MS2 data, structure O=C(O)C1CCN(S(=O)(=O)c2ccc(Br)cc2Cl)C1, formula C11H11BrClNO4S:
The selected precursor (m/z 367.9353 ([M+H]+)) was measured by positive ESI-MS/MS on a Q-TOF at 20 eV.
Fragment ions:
{(252.872,0.085), (252.877,0.055), (269.962,0.056), (269.968,0.049), (271.966,0.168), (321.929,0.478), (321.938,0.062), (323.927,1.000), (349.926,0.751), (367.935,0.068)}
